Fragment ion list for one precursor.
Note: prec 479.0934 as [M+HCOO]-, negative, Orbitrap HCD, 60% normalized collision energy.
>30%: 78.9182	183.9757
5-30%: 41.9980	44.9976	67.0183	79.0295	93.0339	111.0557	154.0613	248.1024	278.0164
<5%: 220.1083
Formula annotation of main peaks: 93.0339 C6H5O-; 78.9182 Br-; 41.9980 CNO-. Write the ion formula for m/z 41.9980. CNO-. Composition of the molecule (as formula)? C19H23BrN4O3. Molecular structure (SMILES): c1cc(NC(=O)C2CCN(C(=O)c3cn(C)nc3OC)CC2)cc(C)c1Br. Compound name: N-(4-bromo-3-methylphenyl)-1-(3-methoxy-1-methyl-1H-pyrazole-4-carbonyl)piperidine-4-carboxamide.
